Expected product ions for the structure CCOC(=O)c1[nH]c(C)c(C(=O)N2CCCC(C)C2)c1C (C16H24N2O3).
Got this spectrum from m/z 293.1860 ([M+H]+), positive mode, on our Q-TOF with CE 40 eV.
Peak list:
247.1451 409 C14H19N2O2+
148.0397 999 C8H6NO2+
126.0917 360 C7H12NO+
120.0449 22 C7H6NO+
98.0971 136 C6H12N+
84.0818 107 C5H10N+
83.0858 147 C6H11+
